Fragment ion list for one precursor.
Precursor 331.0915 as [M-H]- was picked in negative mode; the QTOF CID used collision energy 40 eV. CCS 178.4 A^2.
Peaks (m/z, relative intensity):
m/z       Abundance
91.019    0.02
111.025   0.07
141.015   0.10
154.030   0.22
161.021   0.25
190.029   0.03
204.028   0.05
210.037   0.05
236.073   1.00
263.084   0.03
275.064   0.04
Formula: C14H15F3N2O4
Smiles: NC(=O)C1(O)CCN(C(=O)c2ccc(OC(F)F)cc2F)CC1
